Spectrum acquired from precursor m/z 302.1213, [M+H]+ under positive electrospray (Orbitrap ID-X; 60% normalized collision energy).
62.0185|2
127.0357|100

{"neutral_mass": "301.1139", "candidate_formulas": "C15H13F2N5 (+0.4 ppm), C17H19NO2S (+1.2 ppm), C8H20ClN5O5 (-4.2 ppm), C7H20FN7OS2 (-4.8 ppm); 17 CHNOPSFCl formulas within 5 ppm", "formula": "C15H13F2N5", "fragments": "127.0357 C7H5F2+", "smiles": "c12ncnc(NCc3c(F)cccc3F)c1ncn2C1CC1", "name": "9-cyclopropyl-N-[(2,6-difluorophenyl)methyl]-9H-purin-6-amine"}
